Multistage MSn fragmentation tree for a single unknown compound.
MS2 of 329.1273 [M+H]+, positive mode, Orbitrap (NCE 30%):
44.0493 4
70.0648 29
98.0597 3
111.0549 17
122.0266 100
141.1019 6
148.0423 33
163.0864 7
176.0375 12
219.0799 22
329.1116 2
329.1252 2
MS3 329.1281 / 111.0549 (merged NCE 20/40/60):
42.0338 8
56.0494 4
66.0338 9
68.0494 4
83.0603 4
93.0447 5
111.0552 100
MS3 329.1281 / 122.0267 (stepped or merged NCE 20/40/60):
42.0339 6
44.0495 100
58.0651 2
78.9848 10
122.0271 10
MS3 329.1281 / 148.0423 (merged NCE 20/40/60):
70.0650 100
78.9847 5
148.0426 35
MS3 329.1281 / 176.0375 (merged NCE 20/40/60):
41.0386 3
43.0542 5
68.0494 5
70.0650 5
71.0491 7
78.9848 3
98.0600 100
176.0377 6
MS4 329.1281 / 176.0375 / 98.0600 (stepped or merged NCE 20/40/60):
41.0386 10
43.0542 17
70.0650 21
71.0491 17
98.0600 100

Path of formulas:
C13H21N4O4S+, minus C8H14N2O3S gives C5H7N2O+
C13H21N4O4S+, minus C10H13N3O2 gives C3H8NO2S+
C13H21N4O4S+, minus C7H11N3O gives C6H10NO3S+, minus CH2O2S gives C5H8NO+
Formula: C13H20N4O4S
Smiles: O=C(CN(C)S(C)(=O)=O)N1CCC(Oc2ccc(C)nn2)C1
